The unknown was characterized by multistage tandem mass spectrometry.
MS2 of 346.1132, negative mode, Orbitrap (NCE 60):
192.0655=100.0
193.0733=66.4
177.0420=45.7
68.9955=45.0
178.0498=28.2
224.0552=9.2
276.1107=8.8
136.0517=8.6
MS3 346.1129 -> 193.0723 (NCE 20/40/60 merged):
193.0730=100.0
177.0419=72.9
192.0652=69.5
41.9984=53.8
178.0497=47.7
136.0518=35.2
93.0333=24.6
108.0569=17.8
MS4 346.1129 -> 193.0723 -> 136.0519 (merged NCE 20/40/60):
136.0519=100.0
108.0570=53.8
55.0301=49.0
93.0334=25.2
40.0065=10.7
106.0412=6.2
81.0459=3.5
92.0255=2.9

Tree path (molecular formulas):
C13H15F3N5O3- -(C5H6F3NO)-> C8H9N4O2-
Adduct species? [M-H]-
MolecularFormula: C13H16F3N5O3
Predicted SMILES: Cn1c(=O)c2[nH]c(CN3CCC(O)(C(F)(F)F)C3)nc2n(C)c1=O
